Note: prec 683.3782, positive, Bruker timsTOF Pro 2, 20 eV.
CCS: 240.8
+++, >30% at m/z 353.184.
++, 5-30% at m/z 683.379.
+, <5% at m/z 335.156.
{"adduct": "[2M+Na]+", "formula": "C19H26N2O3", "fragments": "353.184 C19H26N2NaO3+"}
